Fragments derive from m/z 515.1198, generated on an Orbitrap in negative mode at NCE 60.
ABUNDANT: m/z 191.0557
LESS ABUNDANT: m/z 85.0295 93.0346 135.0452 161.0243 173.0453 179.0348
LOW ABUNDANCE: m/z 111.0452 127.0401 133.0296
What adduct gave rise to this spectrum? [M-H]-. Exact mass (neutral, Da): 516.1268. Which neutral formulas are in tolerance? C12H22F6N10O2S2 (-0.4 ppm), C25H24O12 (+0.6 ppm), C20H27ClFN6O3PS (-0.9 ppm), C20H25ClF4N2O7 (-3.0 ppm); 286 CHNOPSFCl formulas within 5 ppm. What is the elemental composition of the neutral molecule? C25H24O12. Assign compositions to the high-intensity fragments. 191.0557 C7H11O6-, 173.0453 C7H9O5-, 135.0452 C8H7O2-. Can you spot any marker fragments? 191.0557 = quinate, 179.0348 = caffeate. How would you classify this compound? Alcohols and polyols. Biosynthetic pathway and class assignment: Shikimates and Phenylpropanoids / Phenylpropanoids (C6-C3). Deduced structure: O=C(C=Cc1ccc(O)c(O)c1)OC1CC(OC(=O)C=Cc2ccc(O)c(O)c2)(C(=O)O)CC(O)C1O. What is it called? Cynarin. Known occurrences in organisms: Echinacea angustifolia, Cynara cardunculus and 8 more.
